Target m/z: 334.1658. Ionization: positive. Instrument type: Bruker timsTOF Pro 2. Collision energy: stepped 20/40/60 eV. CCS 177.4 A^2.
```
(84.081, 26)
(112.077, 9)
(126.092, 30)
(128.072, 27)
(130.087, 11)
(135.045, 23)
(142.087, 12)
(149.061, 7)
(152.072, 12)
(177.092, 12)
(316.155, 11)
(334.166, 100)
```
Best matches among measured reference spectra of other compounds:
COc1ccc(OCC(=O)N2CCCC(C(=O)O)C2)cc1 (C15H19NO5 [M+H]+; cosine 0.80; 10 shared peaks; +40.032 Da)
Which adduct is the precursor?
[M+H]+
Which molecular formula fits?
C18H23NO5
What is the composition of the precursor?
C18H24NO5+
Please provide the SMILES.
C(=O)(COc1cccc2c1OC(C)(C)C2)N1CCCC(C(=O)O)C1
